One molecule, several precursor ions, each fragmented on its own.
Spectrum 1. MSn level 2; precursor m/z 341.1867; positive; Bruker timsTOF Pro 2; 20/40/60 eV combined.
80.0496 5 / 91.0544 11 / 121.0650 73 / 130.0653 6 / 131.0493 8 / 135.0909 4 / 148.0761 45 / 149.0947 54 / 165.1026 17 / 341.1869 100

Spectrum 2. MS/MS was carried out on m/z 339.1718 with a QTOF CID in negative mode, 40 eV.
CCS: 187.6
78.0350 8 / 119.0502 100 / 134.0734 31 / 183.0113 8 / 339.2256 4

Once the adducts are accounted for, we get 340.1794 from 341.1867 as [M+H]+; 340.1791 from 339.1718 as [M-H]-.
Question: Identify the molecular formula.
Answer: C20H24N2O3
Question: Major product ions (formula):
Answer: from the [M-H]- precursor, 134.0734 C9H10O-; 119.0502 C8H7O-; 78.0350 C5H4N-
Question: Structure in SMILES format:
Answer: c1cc(OC)ccc1C(CC)C(=O)NC1CCOC1c1cccnc1
